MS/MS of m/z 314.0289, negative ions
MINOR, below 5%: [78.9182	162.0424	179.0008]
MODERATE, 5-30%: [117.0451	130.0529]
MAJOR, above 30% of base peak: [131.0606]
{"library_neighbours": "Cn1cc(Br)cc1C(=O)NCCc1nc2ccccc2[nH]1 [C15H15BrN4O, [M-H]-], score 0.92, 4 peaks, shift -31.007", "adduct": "[M-H]-", "formula": "C15H14BrN3", "precursor_ion": "C15H13BrN3-", "fragments": "131.0606 C8H7N2-, 130.0529 C8H6N2-, 117.0451 C7H5N2-, 78.9182 Br-", "diagnostic_ions": "78.9182 = bromide", "smiles": "Brc1ccc(CNCc2nc3ccccc3[nH]2)cc1", "name": "1H-benzimidazol-2-yl-N-(4-bromobenzyl)methanamine", "instrument": "Orbitrap ID-X", "collision_energy": "NCE 60"}
